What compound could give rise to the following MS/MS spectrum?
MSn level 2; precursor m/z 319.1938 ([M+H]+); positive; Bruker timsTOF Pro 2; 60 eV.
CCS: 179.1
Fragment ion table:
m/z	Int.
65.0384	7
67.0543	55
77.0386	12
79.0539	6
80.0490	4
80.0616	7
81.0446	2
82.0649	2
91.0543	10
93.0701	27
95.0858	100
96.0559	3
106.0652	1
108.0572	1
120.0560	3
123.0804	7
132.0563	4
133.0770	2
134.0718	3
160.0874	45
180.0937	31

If [M+H]+ is correct, the neutral compound is 319.1938 - 1.0073 = 318.1865 Da.
Taking C17H23FN4O from the 18 candidates at 10 ppm (+2.9 ppm error, RDBE 8).
Subformula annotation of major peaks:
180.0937 C9H11FN3+, loss of C8H13NO
160.0874 C9H10N3+, loss of C8H14FNO
95.0858 C7H11+, loss of C10H13FN4O
93.0701 C7H9+, loss of C10H15FN4O
91.0543 C7H7+, loss of C10H17FN4O
77.0386 C6H5+, loss of C11H19FN4O
67.0543 C5H7+, loss of C12H17FN4O
For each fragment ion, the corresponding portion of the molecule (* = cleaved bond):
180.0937 *CC1CC(F)CN1c1cccnn1
160.0874 *CC1CC(*)CN1c1cccnn1
95.0858 *C1=CCCCCC1
93.0701 *C1=CCCCCC1
All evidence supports C17H23FN4O with the connectivity O=C(NCC1CC(F)CN1c1cccnn1)C1=CCCCCC1.
